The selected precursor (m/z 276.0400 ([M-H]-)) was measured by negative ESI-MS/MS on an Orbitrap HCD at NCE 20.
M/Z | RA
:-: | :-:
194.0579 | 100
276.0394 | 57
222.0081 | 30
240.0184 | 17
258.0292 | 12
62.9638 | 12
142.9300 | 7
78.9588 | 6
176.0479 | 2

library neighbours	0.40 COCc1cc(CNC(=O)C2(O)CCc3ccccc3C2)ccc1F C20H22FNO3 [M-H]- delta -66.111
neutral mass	277.0480
formula	C6H17NO7P2
neutral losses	H2O (water) to 258.0292, H4O2 (two waters) to 240.0184
groups	alcohol, primary amine
smiles	NCCCCCC(O)(P(=O)(O)O)P(=O)(O)O
name	Neridronic acid
